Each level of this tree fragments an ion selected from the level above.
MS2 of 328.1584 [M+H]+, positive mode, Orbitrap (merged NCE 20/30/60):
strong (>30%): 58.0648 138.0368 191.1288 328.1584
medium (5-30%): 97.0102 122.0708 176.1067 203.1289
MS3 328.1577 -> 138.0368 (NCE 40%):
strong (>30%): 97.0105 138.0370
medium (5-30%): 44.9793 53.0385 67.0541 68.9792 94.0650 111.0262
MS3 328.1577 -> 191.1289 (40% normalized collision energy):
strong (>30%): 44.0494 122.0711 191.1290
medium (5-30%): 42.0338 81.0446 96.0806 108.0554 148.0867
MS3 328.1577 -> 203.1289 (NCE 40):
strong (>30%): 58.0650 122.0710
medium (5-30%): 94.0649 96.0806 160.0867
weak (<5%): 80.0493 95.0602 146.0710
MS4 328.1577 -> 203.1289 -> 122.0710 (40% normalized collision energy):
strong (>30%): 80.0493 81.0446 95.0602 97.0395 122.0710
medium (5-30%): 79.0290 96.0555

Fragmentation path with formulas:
C17H22N5S+ -(C10H14N4)-> C7H8NS+
C17H22N5S+ -(C7H7NS)-> C10H15N4+
C17H22N5S+ -(C6H7NS)-> C11H15N4+ -(C5H7N)-> C6H8N3+
formula: C17H21N5S
smiles: c1cnc(N2CC3CN(Cc4nc5c(s4)CCC5)CC3C2)nc1
